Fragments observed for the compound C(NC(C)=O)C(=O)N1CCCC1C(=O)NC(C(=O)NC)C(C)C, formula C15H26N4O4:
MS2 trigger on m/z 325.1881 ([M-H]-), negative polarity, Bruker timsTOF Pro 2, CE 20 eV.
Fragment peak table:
#m/z|INTENSITY
98.025|6
129.103|2
155.083|20
195.078|7
226.157|100
283.178|9
325.189|82
CCS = 176.8
